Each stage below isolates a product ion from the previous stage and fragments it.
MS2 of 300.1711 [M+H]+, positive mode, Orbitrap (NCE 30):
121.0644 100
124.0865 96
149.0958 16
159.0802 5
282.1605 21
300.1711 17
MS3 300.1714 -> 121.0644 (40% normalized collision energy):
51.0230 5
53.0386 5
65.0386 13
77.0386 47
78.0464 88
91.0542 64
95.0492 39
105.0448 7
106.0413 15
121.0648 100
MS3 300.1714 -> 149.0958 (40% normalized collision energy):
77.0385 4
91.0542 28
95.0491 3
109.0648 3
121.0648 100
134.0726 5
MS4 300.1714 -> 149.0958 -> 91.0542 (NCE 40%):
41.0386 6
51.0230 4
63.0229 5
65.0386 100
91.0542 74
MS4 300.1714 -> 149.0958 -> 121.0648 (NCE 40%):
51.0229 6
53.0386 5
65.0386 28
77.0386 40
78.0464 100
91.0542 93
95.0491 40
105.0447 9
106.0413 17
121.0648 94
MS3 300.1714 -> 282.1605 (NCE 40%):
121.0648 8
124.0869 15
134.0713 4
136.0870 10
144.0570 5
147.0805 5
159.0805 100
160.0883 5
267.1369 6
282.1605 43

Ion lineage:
C17H22N3O2+ -(C9H13N3O)-> C8H9O+
C17H22N3O2+ -(C7H9N3O)-> C10H13O+ -(C3H6O)-> C7H7+
C17H22N3O2+ -(C7H9N3O)-> C10H13O+ -(C2H4)-> C8H9O+
C17H22N3O2+ -(H2O)-> C17H20N3O+
{"formula": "C17H21N3O2", "smiles": "COc1ccc(CC(C)C(=O)Nc2cc(C3CC3)[nH]n2)cc1"}
